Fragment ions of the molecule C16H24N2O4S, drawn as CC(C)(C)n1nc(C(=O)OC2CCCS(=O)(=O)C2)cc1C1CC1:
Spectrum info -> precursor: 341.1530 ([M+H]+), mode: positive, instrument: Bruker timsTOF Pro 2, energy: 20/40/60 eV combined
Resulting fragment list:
strong (>30%): 135.056 285.091
medium (5-30%): 77.040
weak (<5%): 133.032 153.067 341.154
